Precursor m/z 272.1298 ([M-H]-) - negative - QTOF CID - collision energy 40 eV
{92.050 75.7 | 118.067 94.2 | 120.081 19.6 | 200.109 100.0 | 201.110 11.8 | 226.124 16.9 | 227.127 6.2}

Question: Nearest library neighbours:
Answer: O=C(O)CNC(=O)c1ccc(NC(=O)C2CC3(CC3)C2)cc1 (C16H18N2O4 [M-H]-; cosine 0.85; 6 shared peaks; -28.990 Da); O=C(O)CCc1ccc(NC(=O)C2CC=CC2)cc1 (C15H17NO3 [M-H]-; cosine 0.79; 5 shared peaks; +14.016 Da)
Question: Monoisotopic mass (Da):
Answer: 273.1365
Question: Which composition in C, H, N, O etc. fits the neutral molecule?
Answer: C16H19NO3
Question: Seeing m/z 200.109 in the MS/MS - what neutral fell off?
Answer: C3H4O2
Question: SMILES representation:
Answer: O=C(O)CCc1ccc(NC(=O)CC2C=CCC2)cc1
